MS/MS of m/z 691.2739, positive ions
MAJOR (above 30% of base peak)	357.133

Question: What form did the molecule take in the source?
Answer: [2M+Na]+
Question: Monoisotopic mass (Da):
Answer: 334.1430
Question: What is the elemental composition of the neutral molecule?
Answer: C19H18N4O2
Question: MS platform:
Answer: Bruker timsTOF Pro 2
Question: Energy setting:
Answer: 20 eV
Question: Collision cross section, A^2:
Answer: 260.5
